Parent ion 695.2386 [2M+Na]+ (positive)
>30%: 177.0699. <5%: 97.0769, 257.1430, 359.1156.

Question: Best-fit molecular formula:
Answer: C15H20N4O3S
Question: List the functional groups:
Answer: tertiary amine, sulfonamide, benzene ring, piperazine
Question: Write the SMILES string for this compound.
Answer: c1(-c2nc(CN3CCN(S(C)(=O)=O)CC3)no2)cccc(C)c1
Question: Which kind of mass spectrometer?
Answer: Bruker timsTOF Pro 2
Question: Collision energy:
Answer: 60 eV
Question: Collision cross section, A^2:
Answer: 243.6
